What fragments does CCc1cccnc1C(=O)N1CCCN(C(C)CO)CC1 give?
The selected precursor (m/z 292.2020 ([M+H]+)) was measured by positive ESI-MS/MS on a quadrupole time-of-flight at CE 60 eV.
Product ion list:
{"ms2": [[77.039, 21], [78.034, 31], [79.054, 13], [80.049, 4], [106.065, 100], [118.052, 4], [133.077, 10], [134.061, 2]]}
